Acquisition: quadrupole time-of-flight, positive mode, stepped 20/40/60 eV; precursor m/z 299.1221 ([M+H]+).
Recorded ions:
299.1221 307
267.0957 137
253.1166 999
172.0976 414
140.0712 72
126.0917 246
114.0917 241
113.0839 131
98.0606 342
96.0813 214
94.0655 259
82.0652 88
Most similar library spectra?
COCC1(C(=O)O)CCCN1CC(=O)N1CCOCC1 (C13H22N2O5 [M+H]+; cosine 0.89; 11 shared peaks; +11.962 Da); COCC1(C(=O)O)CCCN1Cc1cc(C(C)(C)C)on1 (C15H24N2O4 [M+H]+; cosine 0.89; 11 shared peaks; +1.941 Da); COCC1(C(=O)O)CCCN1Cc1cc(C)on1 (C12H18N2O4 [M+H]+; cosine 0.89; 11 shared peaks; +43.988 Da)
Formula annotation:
C11H17F3N2O4
Fragment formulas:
267.0957 C10H14F3N2O3+, 253.1166 C10H16F3N2O2+, 172.0976 C8H14NO3+, 126.0917 C7H12NO+, 114.0917 C6H12NO+, 98.0606 C5H8NO+, 96.0813 C6H10N+, 94.0655 C6H8N+
How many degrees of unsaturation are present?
3
Record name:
2-(methoxymethyl)-1-{[(2,2,2-trifluoroethyl)carbamoyl]methyl}pyrrolidine-2-carboxylic acid
Write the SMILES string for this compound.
COCC1(C(=O)O)CCCN1CC(=O)NCC(F)(F)F
